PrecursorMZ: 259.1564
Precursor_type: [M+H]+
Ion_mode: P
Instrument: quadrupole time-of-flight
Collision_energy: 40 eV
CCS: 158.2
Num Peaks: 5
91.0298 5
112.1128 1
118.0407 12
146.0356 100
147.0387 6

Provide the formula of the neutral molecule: C14H18N4O. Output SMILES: CCCC1CCN(C(=O)c2cc3ncccn3n2)C1.
